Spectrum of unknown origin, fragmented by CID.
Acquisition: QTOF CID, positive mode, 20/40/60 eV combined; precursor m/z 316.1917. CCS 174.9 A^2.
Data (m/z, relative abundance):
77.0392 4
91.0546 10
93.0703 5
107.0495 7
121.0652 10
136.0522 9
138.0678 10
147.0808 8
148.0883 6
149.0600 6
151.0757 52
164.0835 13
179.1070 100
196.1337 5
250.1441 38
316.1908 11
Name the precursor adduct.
[M+H]+
Uncharged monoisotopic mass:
315.1834
PRECURSOR_FORMULA:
C19H26NO3+
Diagnostic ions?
121.0652 = methoxybenzyl, 107.0495 = hydroxybenzyl, 91.0546 = benzyl/tropylium
Formula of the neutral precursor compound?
C19H25NO3
Equivalents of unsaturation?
8
Functional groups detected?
amide, methoxy, benzene ring
Top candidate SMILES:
COc1ccc(CC(C)NC(=O)C2CC3C=CC2C3)cc1OC
